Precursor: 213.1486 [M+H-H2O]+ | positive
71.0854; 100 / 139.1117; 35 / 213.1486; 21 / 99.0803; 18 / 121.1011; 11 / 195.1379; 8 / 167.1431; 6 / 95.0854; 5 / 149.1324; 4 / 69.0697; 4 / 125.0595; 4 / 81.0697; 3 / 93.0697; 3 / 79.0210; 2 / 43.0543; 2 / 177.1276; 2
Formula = C12H22O4
Fragments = 195.1379 C12H19O2+, 167.1431 C11H19O+, 149.1324 C11H17+, 139.1117 C9H15O+, 121.1011 C9H13+, 99.0803 C6H11O+, 95.0854 C7H11+, 71.0854 C5H11+
Class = Organoheterocyclic compounds / Oxolanes
Smiles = CCC(O)C(C)C1CCC(C(C)C(=O)O)O1
Instrument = Orbitrap ID-X
Collision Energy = NCE 20
